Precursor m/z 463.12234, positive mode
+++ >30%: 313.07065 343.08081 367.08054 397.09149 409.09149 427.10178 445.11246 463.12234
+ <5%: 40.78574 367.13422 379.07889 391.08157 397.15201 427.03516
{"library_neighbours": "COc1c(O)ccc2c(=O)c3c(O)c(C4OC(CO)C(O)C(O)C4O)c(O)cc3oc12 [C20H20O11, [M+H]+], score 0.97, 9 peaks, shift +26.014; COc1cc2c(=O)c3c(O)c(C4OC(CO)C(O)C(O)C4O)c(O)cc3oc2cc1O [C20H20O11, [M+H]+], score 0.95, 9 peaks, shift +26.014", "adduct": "[M+H]+", "candidate_formulas": "C22H22O11 (-2.5 ppm), C21H20ClF5N2O2 (+3.7 ppm), C18H26N2O8S2 (+4.3 ppm); 184 CHNOPSFCl formulas within 5 ppm", "formula": "C22H22O11", "fragments": "445.11246 C22H21O10+; 427.10178 C22H19O9+; 397.09149 C21H17O8+; 367.08054 C20H15O7+; 343.08081 C18H15O7+", "class": "Flavonoids", "name": "Swertiajaponin", "smiles": "COc1cc2oc(-c3ccc(O)c(O)c3)cc(=O)c2c(O)c1C1OC(CO)C(O)C(O)C1O", "instrument": "Orbitrap ID-X", "collision_energy": "NCE 15"}
